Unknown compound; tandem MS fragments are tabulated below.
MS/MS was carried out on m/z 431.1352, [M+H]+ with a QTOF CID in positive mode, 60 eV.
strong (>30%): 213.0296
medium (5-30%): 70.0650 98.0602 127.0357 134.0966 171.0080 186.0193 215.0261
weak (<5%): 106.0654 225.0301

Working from [M+H]+: M = 431.1352 - 1.0073 = 430.1279 Da.
Of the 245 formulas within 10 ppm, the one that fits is C21H20F2N4O2S (+1.0 ppm, RDBE 13).
Can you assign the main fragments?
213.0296 C9H7F2N2S+, loss of C12H14N2O2
134.0966 C9H12N+, loss of C12H9F2N3O2S
98.0602 C5H8NO+, loss of C16H13F2N3OS
70.0650 C4H8N+, loss of C17H13F2N3O2S
Fragments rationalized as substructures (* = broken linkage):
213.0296 *Nc1nc(-c2ccc(F)c(F)c2)cs1
70.0650 *CNC(*)(C)C
Answer: C21H20F2N4O2S, CC(C)(NCC(=O)Nc1nc(-c2ccc(F)c(F)c2)cs1)C(=O)Nc1ccccc1
